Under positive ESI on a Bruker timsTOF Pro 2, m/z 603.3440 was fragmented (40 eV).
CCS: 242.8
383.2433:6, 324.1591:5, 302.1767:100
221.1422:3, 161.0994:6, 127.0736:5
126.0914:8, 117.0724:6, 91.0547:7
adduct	[2M+H]+
neutral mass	301.1678
formula	C18H23NO3
rdbe	8
name	4-(3-phenylpent-4-enamido)cyclohexane-1-carboxylic acid
smiles	C=CC(CC(=O)NC1CCC(C(=O)O)CC1)c1ccccc1
